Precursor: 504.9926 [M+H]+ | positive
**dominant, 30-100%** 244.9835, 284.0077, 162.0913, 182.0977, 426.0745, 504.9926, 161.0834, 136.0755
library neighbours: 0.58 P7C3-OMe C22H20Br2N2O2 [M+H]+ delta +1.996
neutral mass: 503.9848
formula: C22H19Br2FN2O
fragments: 426.0745 C22H20BrFN2O+; 244.9835 C12H8BrN+; 182.0977 C10H13FNO+; 162.0913 C10H12NO+; 161.0834 C10H11NO+
name: P7C3-A20
smiles: COc1cccc(NCC(F)Cn2c3ccc(Br)cc3c3cc(Br)ccc32)c1
instrument: Orbitrap ID-X
collision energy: NCE 20
